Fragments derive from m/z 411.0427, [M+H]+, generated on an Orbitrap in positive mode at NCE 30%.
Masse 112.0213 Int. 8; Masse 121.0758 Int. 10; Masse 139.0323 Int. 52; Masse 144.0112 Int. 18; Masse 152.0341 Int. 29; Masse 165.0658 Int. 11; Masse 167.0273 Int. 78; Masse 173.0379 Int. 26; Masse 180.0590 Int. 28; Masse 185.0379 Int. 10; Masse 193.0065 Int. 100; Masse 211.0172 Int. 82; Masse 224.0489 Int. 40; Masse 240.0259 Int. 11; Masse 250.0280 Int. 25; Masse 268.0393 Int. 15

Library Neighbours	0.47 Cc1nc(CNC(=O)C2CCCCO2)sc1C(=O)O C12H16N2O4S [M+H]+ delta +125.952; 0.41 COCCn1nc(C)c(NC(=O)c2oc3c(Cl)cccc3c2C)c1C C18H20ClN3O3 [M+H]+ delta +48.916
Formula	C15H14N4O6S2
Class	Beta lactams
Name	ceftibuten
Smiles	Nc1nc(C(=CCC(=O)O)C(=O)NC2C(=O)N3C(C(=O)O)=CCSC23)cs1
